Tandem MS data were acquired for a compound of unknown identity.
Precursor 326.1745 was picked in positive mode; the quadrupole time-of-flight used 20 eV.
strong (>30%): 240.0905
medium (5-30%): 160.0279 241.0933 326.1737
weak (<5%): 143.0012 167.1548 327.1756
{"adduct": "[M+H]+", "formula": "C15H24ClN5O", "smiles": "Cn1cc(Cl)c(C(=O)NC2CCC(N3CCNCC3)CC2)n1"}
